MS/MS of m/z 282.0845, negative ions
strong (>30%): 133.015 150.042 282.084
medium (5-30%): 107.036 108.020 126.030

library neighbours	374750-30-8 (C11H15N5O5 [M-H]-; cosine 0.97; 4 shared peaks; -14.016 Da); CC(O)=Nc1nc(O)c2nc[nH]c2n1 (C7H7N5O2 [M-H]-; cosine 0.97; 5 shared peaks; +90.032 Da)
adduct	[M-H]-
neutral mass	283.0917
formula	C10H13N5O5
precursor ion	C10H12N5O5-
rdbe	7
class	Nucleosides, nucleotides, and analogues / Purine nucleosides
smiles	Nc1nc(=O)c2ncn(C3OC(CO)C(O)C3O)c2[nH]1
name	guanosine
reported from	Panax ginseng, Ophiocordyceps sinensis, Homo sapiens, among others
instrument	Orbitrap ID-X
collision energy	stepped or merged NCE 20/30/60
